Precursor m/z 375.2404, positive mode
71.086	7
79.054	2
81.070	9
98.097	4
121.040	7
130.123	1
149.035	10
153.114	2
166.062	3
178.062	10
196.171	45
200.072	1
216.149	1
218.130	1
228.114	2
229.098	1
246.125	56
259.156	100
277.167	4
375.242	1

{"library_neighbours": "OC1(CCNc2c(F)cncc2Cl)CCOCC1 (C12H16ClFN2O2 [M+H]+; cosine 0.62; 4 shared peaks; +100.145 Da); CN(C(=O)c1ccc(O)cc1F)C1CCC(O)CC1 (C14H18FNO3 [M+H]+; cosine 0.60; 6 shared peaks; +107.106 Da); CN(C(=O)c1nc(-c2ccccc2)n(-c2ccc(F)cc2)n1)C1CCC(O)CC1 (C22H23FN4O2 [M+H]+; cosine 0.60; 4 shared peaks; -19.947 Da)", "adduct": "[M+H]+", "candidate_formulas": "C15H33F3N4OS (+1.1 ppm), C18H27FN8 (-3.1 ppm), C20H30N4O3 (+3.6 ppm), C20H30F4N2 (-3.7 ppm); 30 CHNOPSFCl formulas within 10 ppm", "formula": "C20H30N4O3", "precursor_ion": "C20H31N4O3+", "smiles": "CC(C)C(C)C(=O)N1CCCCC1CN(C)C(=O)c1cccc(C(N)=O)n1", "instrument": "Bruker timsTOF Pro 2", "collision_energy": "40 eV", "ccs": "184.9"}
